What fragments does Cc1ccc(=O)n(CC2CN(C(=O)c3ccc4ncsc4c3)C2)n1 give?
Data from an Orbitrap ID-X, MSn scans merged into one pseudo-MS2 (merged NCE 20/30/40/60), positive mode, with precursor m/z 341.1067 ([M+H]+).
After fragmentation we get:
63.023 26
90.034 31
106.995 23
111.055 23
123.055 36
134.006 69
162.001 100
162.012 26
163.087 28
181.097 80
231.059 39
341.106 69
